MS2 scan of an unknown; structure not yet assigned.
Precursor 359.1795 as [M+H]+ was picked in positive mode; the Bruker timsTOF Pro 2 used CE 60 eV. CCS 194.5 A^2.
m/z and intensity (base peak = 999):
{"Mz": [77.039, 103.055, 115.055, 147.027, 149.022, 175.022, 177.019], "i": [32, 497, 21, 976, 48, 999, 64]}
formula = C20H26N2O2S
groups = amide; tertiary amine; benzene ring; piperazine; thiophene
smiles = Cc1ccc2sc(C(=O)N3CCN(C4CCOCC4)CC3C)cc2c1
